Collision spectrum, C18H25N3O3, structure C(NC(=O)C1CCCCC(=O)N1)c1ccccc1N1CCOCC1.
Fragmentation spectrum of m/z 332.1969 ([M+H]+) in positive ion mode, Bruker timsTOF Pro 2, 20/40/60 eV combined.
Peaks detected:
m/z 91.0548/7 "C7H7+"; 112.0762/8 "C6H10NO+"; 118.0657/17 "C8H8N+"; 120.0815/9 "C8H10N+"; 131.0738/7 "C9H9N+"; 146.0971/18 "C10H12N+"; 148.1127/17 "C10H14N+"; 164.1078/18 "C10H14NO+"; 176.1080/100 "C11H14NO+"; 332.1975/96 "C18H26N3O3+"
Collision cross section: 179.1
